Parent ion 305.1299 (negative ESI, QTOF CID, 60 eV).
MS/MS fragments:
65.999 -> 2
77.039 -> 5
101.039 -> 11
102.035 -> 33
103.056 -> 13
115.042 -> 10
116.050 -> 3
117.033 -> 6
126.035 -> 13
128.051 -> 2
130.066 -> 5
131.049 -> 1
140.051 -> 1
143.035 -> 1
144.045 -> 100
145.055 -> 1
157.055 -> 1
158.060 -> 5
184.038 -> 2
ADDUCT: [M-H]-
FORMULA: C19H18N2O2
SMILES: CCc1ccccc1NC(=O)Cc1cc(-c2ccccc2)on1
NAME: N-(2-ethylphenyl)-2-(5-phenyl-1,2-oxazol-3-yl)acetamide
